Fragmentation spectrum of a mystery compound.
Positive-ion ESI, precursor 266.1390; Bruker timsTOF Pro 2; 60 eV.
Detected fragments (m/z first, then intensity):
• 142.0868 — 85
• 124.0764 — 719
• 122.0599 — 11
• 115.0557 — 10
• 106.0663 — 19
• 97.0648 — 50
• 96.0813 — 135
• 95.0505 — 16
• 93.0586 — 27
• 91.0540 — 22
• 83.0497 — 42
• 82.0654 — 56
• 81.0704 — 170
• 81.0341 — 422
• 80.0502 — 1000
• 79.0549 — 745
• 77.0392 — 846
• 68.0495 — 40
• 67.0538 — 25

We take [M+H]+, so the intact neutral weighs 266.1390 - 1.0073 = 265.1317 Da.
At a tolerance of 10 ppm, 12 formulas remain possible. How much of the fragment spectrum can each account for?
C14H19NO4 +1.2 ppm, 100%
C11H20FNO5 -3.1 ppm, 99%
C12H16FN5O -8.2 ppm, 100%
Equal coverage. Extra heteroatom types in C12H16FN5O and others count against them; C14H19NO4 stands (+1.2 ppm, RDBE 6).
Here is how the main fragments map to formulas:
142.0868 C7H12NO2+, loss of C7H8O2
124.0764 C7H10NO+, loss of C7H10O3
96.0813 C6H10N+, loss of C8H10O4
82.0654 C5H8N+, loss of C9H12O4
81.0704 C6H9+, loss of C8H11NO4
81.0341 C5H5O+, loss of C9H15NO3
80.0502 C5H6N+, loss of C9H14O4
79.0549 C6H7+, loss of C8H13NO4
77.0392 C6H5+, loss of C8H15NO4
Structural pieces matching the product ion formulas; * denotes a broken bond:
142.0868 *N1C2CCC1C(C(=O)O)C2
96.0813 *C1CC2CCC1N2*
81.0341 *CC1CCC(*)O1
Structure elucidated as O=C(O)C1CC2CCC1N2C(=O)C1CC2CCC1O2; its formula is C14H19NO4.
